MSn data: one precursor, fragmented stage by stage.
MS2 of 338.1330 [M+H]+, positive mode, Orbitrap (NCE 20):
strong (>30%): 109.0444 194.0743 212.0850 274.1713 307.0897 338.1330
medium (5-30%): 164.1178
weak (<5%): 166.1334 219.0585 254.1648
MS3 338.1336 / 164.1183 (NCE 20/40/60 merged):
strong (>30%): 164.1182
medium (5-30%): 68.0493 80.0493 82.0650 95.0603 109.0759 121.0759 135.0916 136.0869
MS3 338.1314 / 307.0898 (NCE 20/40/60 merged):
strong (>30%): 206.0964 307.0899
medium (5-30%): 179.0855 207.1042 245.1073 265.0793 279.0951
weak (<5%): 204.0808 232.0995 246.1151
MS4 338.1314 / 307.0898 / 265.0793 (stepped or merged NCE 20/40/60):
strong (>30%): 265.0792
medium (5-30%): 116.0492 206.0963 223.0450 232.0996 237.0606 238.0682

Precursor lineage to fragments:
C16H21FN3O2S+, minus C7H7FO2S gives C9H14N3+
C16H21FN3O2S+, minus CH5N gives C15H16FN2O2S+, minus C2H2O gives C13H14FN2OS+
1. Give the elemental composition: C16H20FN3O2S
2. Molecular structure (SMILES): Cn1ccc(C2CCCN(S(=O)(=O)Cc3ccccc3F)C2)n1
